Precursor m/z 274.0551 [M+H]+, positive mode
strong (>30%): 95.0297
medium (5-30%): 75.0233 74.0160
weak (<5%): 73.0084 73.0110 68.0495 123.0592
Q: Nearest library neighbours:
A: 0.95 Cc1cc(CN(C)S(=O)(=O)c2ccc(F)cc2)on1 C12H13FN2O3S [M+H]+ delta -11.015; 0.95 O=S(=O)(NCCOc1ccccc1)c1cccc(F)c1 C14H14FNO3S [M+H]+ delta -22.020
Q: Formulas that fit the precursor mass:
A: C11H12FNO4S (+2.6 ppm), C7H17ClN3O2PS (+3.9 ppm), C8H16FNO4S2 (-9.7 ppm); 32 CHNOPSFCl formulas within 10 ppm
Q: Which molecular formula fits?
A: C11H12FNO4S
Q: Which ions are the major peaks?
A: 95.0297 C6H4F+; 75.0233 C6H3+
Q: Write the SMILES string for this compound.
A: C1(C(=O)O)CCN(S(=O)(=O)c2cccc(F)c2)C1
Q: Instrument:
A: Bruker timsTOF Pro 2
Q: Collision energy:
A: 60 eV
Q: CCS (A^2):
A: 151.1
